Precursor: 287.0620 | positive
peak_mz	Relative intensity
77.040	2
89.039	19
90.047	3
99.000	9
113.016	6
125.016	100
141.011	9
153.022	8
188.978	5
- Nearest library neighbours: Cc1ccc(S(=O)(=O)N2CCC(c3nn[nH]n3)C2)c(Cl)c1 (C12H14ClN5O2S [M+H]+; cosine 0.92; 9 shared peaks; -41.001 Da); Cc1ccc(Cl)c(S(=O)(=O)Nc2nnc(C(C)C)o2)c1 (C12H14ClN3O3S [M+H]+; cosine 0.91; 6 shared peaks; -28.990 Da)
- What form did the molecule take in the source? [M+H]+
- Molecular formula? C12H15ClN2O2S
- Proposed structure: CCC(CC#N)NS(=O)(=O)c1ccc(C)cc1Cl
- Instrument: Bruker timsTOF Pro 2
- Which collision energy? 40 eV
- Collision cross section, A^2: 158.2
